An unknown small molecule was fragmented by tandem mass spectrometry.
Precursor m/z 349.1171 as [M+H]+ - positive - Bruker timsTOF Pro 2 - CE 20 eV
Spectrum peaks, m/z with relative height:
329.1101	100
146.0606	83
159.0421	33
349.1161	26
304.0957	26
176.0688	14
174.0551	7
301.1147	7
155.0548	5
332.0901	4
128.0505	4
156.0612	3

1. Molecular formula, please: C18H15F3N2O2
2. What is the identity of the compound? 2-oxo-N-{[4-(trifluoromethyl)phenyl]methyl}-1,2,3,4-tetrahydroquinoline-4-carboxamide
3. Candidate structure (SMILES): O=C1CC(C(=O)NCc2ccc(C(F)(F)F)cc2)c2ccccc2N1
